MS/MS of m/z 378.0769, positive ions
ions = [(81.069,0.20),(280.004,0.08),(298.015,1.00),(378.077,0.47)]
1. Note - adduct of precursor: [M+H-H2O]+
2. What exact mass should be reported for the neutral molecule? 395.0803
3. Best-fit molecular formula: C18H19Cl2N3O3
4. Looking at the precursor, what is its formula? C18H18Cl2N3O2+
5. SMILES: CN(CC1(O)CCCC1)C(=O)c1ccc(Oc2cccc(Cl)c2Cl)nn1
6. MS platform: Orbitrap ID-X
7. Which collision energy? NCE 20%
